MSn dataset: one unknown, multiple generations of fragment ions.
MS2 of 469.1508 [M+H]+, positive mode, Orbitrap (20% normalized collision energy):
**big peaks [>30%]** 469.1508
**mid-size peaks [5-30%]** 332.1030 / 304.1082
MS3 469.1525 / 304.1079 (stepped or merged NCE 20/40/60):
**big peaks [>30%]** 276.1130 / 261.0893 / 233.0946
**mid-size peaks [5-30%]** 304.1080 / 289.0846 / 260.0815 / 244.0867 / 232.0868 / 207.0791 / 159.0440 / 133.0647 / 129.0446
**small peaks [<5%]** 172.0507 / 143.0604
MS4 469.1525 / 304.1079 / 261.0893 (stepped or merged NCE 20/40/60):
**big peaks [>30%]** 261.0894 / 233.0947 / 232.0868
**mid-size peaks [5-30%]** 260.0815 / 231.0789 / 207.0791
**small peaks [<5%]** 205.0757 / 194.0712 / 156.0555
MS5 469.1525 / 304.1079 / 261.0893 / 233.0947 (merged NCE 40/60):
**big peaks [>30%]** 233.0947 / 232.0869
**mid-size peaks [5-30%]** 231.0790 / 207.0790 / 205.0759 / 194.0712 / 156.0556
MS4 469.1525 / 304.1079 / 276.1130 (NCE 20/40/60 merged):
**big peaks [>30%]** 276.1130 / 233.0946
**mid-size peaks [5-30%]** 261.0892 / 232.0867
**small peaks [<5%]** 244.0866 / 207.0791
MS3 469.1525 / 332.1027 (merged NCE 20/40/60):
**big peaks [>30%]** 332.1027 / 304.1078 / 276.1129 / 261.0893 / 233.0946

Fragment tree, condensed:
C26H21N4O5+, minus C8H7NO3 gives C18H14N3O2+, minus C2H3O gives C16H11N3O+, minus CO gives C15H11N3+
C26H21N4O5+, minus C8H7NO3 gives C18H14N3O2+, minus CO gives C17H14N3O+
C26H21N4O5+, minus C7H7NO2 gives C19H14N3O3+
Q: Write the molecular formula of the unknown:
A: C26H20N4O5
Q: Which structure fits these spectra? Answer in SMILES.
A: COc1ccc(-c2cc(=O)n3c4ccccc4n(CC(=O)Nc4ccc5c(c4)OCO5)c3n2)cc1
